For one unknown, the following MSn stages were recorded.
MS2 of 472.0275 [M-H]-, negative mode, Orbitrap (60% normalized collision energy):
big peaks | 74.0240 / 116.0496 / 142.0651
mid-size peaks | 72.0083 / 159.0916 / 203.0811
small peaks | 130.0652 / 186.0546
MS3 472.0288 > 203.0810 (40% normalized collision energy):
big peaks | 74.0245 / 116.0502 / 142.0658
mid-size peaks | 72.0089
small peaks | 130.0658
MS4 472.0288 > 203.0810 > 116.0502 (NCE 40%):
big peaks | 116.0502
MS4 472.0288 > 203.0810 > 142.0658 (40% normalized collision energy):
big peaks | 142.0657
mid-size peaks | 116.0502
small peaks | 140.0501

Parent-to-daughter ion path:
C22H16Cl2N3O3S- -(C11H5Cl2NOS)-> C11H11N2O2- -(C3H5NO2)-> C8H6N-
C22H16Cl2N3O3S- -(C11H5Cl2NOS)-> C11H11N2O2- -(CH3NO2)-> C10H8N-
formula	C22H17Cl2N3O3S
smiles	c1sc(-c2c(Cl)cccc2Cl)nc1CC(=O)NC(Cc1c[nH]c2ccccc12)C(=O)O
